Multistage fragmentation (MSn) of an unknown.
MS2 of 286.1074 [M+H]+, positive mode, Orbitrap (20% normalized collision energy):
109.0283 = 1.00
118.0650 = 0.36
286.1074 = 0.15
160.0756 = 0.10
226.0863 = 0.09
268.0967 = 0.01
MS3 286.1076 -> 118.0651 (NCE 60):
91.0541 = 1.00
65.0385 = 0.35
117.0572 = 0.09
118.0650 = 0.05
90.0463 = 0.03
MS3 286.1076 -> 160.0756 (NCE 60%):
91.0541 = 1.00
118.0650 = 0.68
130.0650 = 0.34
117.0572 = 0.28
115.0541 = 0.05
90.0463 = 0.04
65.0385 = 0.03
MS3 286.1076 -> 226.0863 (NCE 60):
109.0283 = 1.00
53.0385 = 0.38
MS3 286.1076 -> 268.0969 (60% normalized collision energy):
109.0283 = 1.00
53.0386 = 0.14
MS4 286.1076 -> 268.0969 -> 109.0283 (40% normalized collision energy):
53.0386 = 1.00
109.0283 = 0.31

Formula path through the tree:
C16H16NO4+ -(C8H8O4)-> C8H8N+
C16H16NO4+ -(C6H6O3)-> C10H10NO+
C16H16NO4+ -(C2H4O2)-> C14H12NO2+
C16H16NO4+ -(H2O)-> C16H14NO3+ -(C10H9NO)-> C6H5O2+
formula: C16H15NO4
name: 2-[1-(5-methylfuran-2-carbonyl)-2,3-dihydro-1H-indol-3-yl]acetic acid
smiles: Cc1ccc(C(=O)N2CC(CC(=O)O)c3ccccc32)o1
